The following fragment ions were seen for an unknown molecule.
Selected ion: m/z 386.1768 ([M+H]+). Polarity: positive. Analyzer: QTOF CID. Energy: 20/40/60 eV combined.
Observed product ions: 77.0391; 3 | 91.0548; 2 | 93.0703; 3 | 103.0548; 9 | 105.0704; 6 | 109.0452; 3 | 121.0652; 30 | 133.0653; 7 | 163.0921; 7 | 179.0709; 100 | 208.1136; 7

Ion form [M+H]+; neutral M computed as 386.1768 - 1.0073 = 385.1695.
Formula: C22H24FNO4, +1.5 ppm, RDBE 11 (one of 77 candidates at 10 ppm).
Consistent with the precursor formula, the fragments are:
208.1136 C12H15FNO+, loss of C10H10O3
163.0921 C11H12F+, loss of C11H13NO4
133.0653 C9H9O+, loss of C13H16FNO3
121.0652 C8H9O+, loss of C14H16FNO3
109.0452 C7H6F+, loss of C15H19NO4; fluorobenzyl
105.0704 C8H9+, loss of C14H16FNO4
77.0391 C6H5+, loss of C16H20FNO4; phenyl
Substructure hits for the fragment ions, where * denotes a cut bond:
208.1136 *NC(=O)C1(c2ccc(F)cc2)CCCC1
163.0921 *C1(c2ccc(F)cc2)CCCC1
133.0653 *COc1ccc(C(*)C)cc1
121.0652 *Oc1ccc(C(*)C)cc1
Formula C22H24FNO4 - structure CC(NC(=O)C1(c2ccc(F)cc2)CCCC1)c1ccc(OCC(=O)O)cc1.
